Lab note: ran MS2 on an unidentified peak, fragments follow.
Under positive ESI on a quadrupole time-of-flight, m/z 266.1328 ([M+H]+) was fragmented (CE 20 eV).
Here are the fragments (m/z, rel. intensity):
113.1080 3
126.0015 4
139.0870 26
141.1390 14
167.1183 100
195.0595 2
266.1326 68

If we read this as [M+H]+, the neutral should be 266.1328 - 1.0073 = 265.1255 Da.
Elemental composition C13H19N3OS (+2.4 ppm, RDBE 6), picked from 15 formulas within 10 ppm.
Consistent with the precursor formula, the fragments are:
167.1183 C9H15N2O+, loss of C4H5NS
141.1390 C8H17N2+, loss of C5H3NOS
139.0870 C7H11N2O+, loss of C6H9NS
126.0015 C5H4NOS+, loss of C8H16N2
Substructure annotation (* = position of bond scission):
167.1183 *C(=O)N1CCC(N2CCCC2)C1
141.1390 *N1CCC(N2CCCC2)C1
126.0015 *C(=O)Nc1ccsc1
The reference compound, O=C(Nc1ccsc1)N1CCC(N2CCCC2)C1, has the formula C13H19N3OS.
